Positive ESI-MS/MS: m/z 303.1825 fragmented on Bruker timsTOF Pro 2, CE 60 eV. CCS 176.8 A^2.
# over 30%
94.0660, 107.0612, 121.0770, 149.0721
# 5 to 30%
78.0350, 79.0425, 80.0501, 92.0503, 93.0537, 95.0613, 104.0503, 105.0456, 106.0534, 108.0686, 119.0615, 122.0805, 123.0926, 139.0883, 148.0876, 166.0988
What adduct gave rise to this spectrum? [M+H]+. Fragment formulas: 149.0721 C8H9N2O+; 121.0770 C7H9N2+; 119.0615 C7H7N2+; 107.0612 C6H7N2+; 106.0534 C6H6N2+; 94.0660 C6H8N+; 92.0503 C6H6N+; 78.0350 C5H4N+. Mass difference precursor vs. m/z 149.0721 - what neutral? C8H14N2O. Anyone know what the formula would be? C16H22N4O2. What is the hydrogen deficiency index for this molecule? 8. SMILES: CN(C)c1ccncc1C(=O)NC1CCC(=O)NC1C1CC1.
